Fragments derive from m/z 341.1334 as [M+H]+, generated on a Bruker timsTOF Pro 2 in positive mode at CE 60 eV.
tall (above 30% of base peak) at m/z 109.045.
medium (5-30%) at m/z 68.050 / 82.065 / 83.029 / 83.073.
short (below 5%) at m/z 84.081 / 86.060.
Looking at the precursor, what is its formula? C16H22FN2O3S+. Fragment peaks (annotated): 109.045 C7H6F+, 86.060 C4H8NO+, 83.073 C5H9N+, 82.065 C5H8N+, 68.050 C4H6N+. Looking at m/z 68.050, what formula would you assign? C4H6N+. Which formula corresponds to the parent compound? C16H21FN2O3S. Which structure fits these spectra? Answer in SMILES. Cc1c(F)cccc1S(=O)(=O)N1CCCC(N2CCCC2=O)C1.
